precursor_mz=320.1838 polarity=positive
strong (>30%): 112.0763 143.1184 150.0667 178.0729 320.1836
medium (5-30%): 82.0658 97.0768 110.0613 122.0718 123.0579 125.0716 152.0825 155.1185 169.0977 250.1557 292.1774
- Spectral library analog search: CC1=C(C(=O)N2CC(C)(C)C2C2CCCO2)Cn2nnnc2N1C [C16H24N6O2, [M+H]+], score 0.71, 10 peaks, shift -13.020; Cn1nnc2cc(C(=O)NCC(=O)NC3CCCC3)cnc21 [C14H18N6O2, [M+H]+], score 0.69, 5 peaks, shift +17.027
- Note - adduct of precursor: [M+H]+
- Possible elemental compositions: C12H26N5O3P (-2.5 ppm), C14H21N7O2 (+2.7 ppm), C15H30NO2PS (+9.5 ppm); 24 CHNOPSFCl formulas within 10 ppm
- Molecular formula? C14H21N7O2
- What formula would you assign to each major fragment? 178.0729 C7H8N5O+, 143.1184 C7H15N2O+, 112.0763 C6H10NO+
- Which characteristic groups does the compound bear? amide, tertiary amine, morpholine, pyrrolidine
- Deduced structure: CC1=C(C(=O)N2CC3OCCN(C)C3C2)Cn2nnnc2N1C
- Instrument: Bruker timsTOF Pro 2
- CE: stepped 20/40/60 eV
- CCS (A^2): 184.2
